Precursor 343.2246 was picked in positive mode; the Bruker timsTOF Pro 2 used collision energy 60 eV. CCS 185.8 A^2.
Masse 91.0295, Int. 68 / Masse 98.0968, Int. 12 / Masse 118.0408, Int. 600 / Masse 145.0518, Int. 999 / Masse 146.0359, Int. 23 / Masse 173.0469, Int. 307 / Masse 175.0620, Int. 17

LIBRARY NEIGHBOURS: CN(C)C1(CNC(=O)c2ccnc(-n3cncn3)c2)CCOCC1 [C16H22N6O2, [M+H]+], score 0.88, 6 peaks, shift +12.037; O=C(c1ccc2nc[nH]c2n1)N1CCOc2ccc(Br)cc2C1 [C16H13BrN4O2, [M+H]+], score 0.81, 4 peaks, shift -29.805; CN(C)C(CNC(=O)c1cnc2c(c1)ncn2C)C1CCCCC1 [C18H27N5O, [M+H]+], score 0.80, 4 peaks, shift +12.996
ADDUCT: [M+H]+
FORMULA: C18H26N6O
FRAGMENTS: 173.0469 C8H5N4O+, 145.0518 C7H5N4+, 91.0295 C5H3N2+
GROUPS: amide; tertiary amine; pyridine; piperidine
SMILES: CC(C)N(C)CC1CCN(C(=O)c2ccnc(-n3cncn3)c2)CC1
